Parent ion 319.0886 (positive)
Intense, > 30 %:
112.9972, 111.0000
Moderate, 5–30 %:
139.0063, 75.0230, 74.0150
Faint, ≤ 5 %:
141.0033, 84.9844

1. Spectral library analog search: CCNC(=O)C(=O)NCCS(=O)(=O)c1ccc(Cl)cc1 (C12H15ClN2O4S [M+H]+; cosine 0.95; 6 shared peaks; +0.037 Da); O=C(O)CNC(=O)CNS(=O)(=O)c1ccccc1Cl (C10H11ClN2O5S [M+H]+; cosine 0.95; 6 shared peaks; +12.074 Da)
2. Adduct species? [M+H]+
3. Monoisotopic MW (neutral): 318.0805
4. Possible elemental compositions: C13H19ClN2O3S (+2.6 ppm), C9H18ClF2N4O2P (-3.4 ppm), C11H10N8O4 (-3.7 ppm), C9H19ClN2O8 (-5.2 ppm); 76 CHNOPSFCl formulas within 10 ppm
5. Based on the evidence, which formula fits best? C13H19ClN2O3S
6. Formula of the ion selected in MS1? C13H20ClN2O3S+
7. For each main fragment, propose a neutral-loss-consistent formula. 111.0000 C6H4Cl+; 75.0230 C6H3+; 74.0150 C6H2+
8. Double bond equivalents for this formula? 5
9. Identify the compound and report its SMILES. CCN(CC(=O)NC(C)C)S(=O)(=O)c1ccccc1Cl
10. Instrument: Bruker timsTOF Pro 2
11. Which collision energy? 60 eV
12. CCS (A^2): 166.8
